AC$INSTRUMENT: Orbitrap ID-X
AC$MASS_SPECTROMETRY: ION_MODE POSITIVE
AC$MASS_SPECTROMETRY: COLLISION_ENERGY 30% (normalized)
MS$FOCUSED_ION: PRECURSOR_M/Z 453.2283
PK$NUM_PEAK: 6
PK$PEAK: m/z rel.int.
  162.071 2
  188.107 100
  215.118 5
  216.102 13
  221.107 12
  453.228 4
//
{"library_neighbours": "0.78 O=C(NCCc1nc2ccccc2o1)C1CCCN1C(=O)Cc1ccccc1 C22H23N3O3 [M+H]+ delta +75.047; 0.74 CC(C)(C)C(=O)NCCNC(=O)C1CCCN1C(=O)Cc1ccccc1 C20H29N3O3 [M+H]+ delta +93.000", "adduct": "[M+H]+", "formula": "C28H28N4O2", "fragments": "221.107 C15H13N2+, 216.102 C13H14NO2+, 215.118 C13H15N2O+, 188.107 C12H14NO+", "smiles": "CC(C)C(C(=O)NC(Cc1ccccc1)c1nc2ccccc2[nH]1)N1Cc2ccccc2C1=O"}
